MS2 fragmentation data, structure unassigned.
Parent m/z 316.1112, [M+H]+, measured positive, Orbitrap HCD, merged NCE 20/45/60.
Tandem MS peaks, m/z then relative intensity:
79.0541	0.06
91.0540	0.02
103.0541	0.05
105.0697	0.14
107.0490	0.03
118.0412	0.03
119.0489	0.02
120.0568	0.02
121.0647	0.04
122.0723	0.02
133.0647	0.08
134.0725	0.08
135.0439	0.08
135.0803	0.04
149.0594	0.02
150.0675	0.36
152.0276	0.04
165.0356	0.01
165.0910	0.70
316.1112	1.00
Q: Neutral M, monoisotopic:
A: 315.1041
Q: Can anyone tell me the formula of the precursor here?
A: C16H18N3O2S+
Q: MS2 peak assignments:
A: 165.0910 C10H13O2+; 150.0675 C9H10O2+; 105.0697 C8H9+
Q: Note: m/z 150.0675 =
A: C9H10O2+
Q: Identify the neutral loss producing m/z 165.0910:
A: C6H5N3S
Q: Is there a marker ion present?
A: 121.0647 = methoxybenzyl
Q: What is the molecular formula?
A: C16H17N3O2S
Q: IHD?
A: 10
Q: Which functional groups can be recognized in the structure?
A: methoxy; benzene ring; thiophene; pyrimidine
Q: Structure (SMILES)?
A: COc1ccc(CCNc2ncnc3sccc23)cc1OC
